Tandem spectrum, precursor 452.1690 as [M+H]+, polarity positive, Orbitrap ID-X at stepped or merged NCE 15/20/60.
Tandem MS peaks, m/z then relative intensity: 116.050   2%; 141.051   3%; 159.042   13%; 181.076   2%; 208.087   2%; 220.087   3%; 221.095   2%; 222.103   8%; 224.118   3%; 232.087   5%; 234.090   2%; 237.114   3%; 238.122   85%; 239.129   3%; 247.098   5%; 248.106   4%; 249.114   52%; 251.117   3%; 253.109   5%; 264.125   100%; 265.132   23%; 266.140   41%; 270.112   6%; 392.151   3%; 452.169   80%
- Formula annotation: C24H20F3N5O
- Structural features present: amide, aniline nitrogen, benzene ring, pyrimidine, trifluoromethyl
- Structure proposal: Cn1cc(-c2ccc3c(c2)CCN3C(=O)Cc2cccc(C(F)(F)F)c2)c2c(N)ncnc21
